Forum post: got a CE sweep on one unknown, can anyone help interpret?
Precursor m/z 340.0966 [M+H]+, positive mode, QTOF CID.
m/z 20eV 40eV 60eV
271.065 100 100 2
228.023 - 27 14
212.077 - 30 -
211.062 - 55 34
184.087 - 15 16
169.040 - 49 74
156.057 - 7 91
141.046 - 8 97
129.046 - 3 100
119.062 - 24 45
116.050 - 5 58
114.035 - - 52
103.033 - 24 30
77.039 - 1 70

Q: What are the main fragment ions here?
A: 271.065 C13H11N4OS+; 228.023 C11H6N3OS+; 211.062 C11H7N4O+; 77.039 C6H5+
Q: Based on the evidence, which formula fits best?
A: C15H13N7OS
Q: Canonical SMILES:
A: O=c1[nH]c(SCCn2cncn2)nc2c1cnn2-c1ccccc1
